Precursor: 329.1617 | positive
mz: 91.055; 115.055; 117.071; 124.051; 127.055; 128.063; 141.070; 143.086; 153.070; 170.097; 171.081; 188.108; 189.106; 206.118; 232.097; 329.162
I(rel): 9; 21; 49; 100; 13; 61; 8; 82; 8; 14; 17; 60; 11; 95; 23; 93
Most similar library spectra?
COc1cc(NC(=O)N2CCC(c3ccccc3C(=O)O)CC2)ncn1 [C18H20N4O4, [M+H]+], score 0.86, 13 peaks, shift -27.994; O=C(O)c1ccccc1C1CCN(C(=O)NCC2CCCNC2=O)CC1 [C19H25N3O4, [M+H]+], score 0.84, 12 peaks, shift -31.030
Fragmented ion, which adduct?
[M+H]+
What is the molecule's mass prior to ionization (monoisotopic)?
328.1535
Based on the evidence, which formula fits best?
C17H20N4O3
Fragmentation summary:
232.097 C13H14NO3+, 206.118 C12H16NO2+, 188.108 C12H14NO+, 143.086 C11H11+, 128.063 C10H8+, 124.051 C5H6N3O+, 117.071 C9H9+, 115.055 C9H7+
Functional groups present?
carboxylic acid; urea; benzene ring; piperidine; pyrazole
Give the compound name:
2-{1-[(1-methyl-1H-pyrazol-4-yl)carbamoyl]piperidin-4-yl}benzoic acid
Structure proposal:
Cn1cc(NC(=O)N2CCC(c3ccccc3C(=O)O)CC2)cn1
Instrument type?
Bruker timsTOF Pro 2
Energy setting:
stepped 20/40/60 eV
Collision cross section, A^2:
183.1
